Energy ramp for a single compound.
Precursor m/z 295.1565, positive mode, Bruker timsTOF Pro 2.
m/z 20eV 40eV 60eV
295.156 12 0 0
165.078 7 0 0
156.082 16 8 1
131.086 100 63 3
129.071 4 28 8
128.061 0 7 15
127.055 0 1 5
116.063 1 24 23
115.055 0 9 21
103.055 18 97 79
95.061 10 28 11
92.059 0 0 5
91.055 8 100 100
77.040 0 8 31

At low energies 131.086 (C10H11+) dominates the spectrum; 91.055 (C7H7+) does so at high energies.
{"adduct": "[M+H]+", "formula": "C17H18N4O", "smiles": "Cc1ccn(Cc2nc(C3(c4ccccc4)CCC3)no2)n1"}
